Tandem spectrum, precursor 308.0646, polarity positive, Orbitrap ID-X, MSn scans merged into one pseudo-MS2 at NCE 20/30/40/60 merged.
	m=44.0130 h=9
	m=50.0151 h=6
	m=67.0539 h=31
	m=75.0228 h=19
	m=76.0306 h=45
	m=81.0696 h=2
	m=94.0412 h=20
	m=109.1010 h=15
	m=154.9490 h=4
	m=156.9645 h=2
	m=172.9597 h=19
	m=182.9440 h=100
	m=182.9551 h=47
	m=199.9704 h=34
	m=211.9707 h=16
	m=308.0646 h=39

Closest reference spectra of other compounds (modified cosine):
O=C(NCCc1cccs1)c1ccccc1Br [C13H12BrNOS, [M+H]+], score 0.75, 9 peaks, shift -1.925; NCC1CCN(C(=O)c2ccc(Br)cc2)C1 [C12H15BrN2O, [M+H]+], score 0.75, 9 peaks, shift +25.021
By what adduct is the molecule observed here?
[M+H]+
Formula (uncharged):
C15H18BrNO
Loss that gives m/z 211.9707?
C7H12
SMILES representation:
O=C(NCCC1=CCCCC1)c1ccccc1Br
What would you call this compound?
2-bromo-N-[2-(1-cyclohexen-1-yl)ethyl]benzamide
